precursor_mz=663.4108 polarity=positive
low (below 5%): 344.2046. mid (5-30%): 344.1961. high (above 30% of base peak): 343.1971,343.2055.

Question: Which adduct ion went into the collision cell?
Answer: [2M+Na]+
Question: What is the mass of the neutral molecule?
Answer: 320.2100
Question: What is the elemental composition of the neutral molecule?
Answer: C18H28N2O3
Question: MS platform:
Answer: Bruker timsTOF Pro 2
Question: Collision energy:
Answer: 20 eV
Question: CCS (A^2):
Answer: 271.6
